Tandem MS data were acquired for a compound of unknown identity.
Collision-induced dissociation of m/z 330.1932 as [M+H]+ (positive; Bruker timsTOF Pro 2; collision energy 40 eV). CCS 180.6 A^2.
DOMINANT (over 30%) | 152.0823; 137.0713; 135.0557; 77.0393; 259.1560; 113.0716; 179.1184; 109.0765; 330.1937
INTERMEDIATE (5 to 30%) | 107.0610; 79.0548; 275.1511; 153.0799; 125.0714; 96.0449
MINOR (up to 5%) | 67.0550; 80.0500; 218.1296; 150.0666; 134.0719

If [M+H]+ is correct, the neutral compound is 330.1932 - 1.0073 = 329.1859 Da.
Formula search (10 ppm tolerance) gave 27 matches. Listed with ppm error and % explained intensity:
C14H24FN5O3 -1.2 ppm, 88%
C17H23N5O2 +2.3 ppm, 98%
C15H28N3O3P -2.7 ppm, 88%
C16H28ClN3O2 -3.3 ppm, 76%
C14H27N5O2S -8.0 ppm, 86%
Going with C17H23N5O2 here - most fragments fit it, +2.3 ppm off, RDBE 9.
Peak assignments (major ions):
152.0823 C7H10N3O+, loss of C10H14N2O
137.0713 C7H9N2O+, loss of C10H15N3O
135.0557 C7H7N2O+, loss of C10H17N3O
113.0716 C5H9N2O+, loss of C12H15N3O
77.0393 C6H5+, loss of C11H19N5O2
Putative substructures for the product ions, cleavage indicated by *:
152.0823 *NC(=O)c1cc(C)nnc1C
137.0713 *C(=O)c1cc(C)nnc1C
135.0557 *C(=O)c1cc(C)nnc1C
113.0716 *Cc1nnc(CC)o1
We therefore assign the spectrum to CCc1nnc(CC2CCC(NC(=O)c3cc(C)nnc3C)C2)o1, a compound of formula C17H23N5O2.
